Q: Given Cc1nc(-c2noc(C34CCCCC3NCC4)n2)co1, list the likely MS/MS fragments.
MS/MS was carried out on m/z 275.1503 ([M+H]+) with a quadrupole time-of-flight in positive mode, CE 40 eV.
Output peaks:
over 30%:
124.1126 [C8H14N+]
5 to 30%:
95.0857 [C7H11+] / 122.0966 [C8H12N+] / 124.0508 [C5H6N3O+]
up to 5%:
79.0547 [C6H7+] / 81.0701 [C6H9+] / 82.0656 [C5H8N+]
